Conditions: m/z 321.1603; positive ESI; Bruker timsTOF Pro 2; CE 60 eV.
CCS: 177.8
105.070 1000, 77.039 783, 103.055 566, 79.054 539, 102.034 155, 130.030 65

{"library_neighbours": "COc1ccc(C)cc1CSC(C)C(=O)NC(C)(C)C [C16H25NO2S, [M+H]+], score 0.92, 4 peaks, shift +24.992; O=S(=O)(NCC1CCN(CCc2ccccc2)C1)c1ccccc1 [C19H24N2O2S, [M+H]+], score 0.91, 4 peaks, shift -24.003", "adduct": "[M+H]+", "candidate_formulas": "C20H20N2O2 (+1.7 ppm), C8H23F2N6O3P (-2.2 ppm), C17H24ClF3 (+3.6 ppm), C15H26FO4P (-7.0 ppm); 34 CHNOPSFCl formulas within 10 ppm", "formula": "C20H20N2O2", "fragments": "105.070 C8H9+, 103.055 C8H7+, 77.039 C6H5+", "smiles": "N#Cc1ccc(C(=O)N(CCc2ccccc2)C2CCOC2)cc1"}
